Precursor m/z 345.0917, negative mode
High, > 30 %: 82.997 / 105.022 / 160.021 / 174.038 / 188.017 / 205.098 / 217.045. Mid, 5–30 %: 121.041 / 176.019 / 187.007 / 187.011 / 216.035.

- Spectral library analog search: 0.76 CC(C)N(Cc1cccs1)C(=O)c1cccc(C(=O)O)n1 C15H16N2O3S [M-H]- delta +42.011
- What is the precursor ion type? [M-H]-
- Candidate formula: C17H18N2O4S
- Precursor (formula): C17H17N2O4S-
- What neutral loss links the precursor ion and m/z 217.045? C6H8O3
- Please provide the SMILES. O=C(O)c1cccc(C(=O)N(Cc2cccs2)CC2CCCO2)n1
- MS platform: Bruker timsTOF Pro 2
- CE: 40 eV
- Collision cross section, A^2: 184.2
